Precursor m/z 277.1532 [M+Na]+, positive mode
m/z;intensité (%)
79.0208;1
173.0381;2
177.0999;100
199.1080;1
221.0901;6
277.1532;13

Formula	C13H22N2O3
Precursor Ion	C13H22N2NaO3+
Fragments	221.0901 C9H14N2NaO3+, 177.0999 C8H14N2NaO+
Smiles	C=CC(=O)N1CCCC(NC(=O)OC(C)(C)C)C1
Instrument	Orbitrap ID-X
Collision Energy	20% (normalized)
